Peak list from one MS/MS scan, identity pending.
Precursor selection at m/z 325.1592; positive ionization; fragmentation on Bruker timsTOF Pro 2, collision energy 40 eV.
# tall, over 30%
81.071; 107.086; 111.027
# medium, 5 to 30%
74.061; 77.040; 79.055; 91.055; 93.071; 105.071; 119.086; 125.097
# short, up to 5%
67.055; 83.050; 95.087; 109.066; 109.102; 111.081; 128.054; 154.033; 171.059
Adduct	[M+H]+
Precursor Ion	C16H25N2O3S+
Formula	C16H24N2O3S
Groups	urea, thiophene
Smiles	O=C(NCCc1ccsc1)NC1CCOC2(CCOCC2)C1
Name	1-{1,9-dioxaspiro[5.5]undecan-4-yl}-3-[2-(thiophen-3-yl)ethyl]urea
